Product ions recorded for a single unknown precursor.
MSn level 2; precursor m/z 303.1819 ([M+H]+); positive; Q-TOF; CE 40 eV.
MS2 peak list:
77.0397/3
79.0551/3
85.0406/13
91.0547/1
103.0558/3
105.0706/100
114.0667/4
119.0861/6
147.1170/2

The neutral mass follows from [M+H]+ as 303.1819 - 1.0073 = 302.1746 Da.
15 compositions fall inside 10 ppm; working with C16H22N4O2 (+1.2 ppm; RDBE 8).
Fragment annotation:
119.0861 C9H11+, loss of C7H12N4O2
114.0667 C4H8N3O+, loss of C12H15NO
105.0706 C8H9+, loss of C8H14N4O2
85.0406 C3H5N2O+, loss of C13H18N2O
Suggested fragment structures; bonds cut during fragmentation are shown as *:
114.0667 *NCc1nc(C)no1
105.0706 *Cc1ccccc1C*
85.0406 *c1nc(C)no1
Best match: Cc1noc(CNC(=O)NCc2ccccc2CC(C)C)n1 [C16H22N4O2]
